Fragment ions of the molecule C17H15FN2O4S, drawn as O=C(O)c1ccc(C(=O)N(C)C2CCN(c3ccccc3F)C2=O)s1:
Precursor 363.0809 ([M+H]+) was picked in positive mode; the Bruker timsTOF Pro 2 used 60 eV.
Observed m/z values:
strong (>30%): 110.991 154.980
medium (5-30%): 77.039 82.995 124.056
